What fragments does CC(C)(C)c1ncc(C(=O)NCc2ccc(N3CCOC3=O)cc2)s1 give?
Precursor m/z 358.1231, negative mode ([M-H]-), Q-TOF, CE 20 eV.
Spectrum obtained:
>30%: [140.0540 [C7H10NS-] 358.1235 [C18H20N3O3S-]]
5-30%: [217.0626 [C11H9N2O3-] 189.0671 [C10H9N2O2-]]
CCS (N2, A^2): 201.3
